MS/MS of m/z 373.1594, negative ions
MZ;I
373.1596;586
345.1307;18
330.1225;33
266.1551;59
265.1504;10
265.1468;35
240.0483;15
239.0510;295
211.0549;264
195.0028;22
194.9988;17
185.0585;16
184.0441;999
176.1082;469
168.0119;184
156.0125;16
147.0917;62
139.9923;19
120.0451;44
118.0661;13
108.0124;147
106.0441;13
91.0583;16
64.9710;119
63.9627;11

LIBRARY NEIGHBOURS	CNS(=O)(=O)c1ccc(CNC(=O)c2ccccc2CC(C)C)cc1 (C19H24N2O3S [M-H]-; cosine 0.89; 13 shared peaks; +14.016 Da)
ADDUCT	[M-H]-
FORMULA	C20H26N2O3S
FRAGMENTS	266.1551 C18H20NO-, 211.0549 C9H11N2O2S-, 184.0441 C8H10NO2S-, 176.1082 C11H14NO-, 168.0119 C7H6NO2S-, 120.0451 C7H6NO-, 108.0124 C2H6NO2S-, 64.9710 HO2S-
RDBE	9
SMILES	CCNS(=O)(=O)c1ccc(CNC(=O)c2ccccc2CC(C)C)cc1
INSTRUMENT	Bruker timsTOF Pro 2
COLLISION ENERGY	40 eV
CCS	199.5
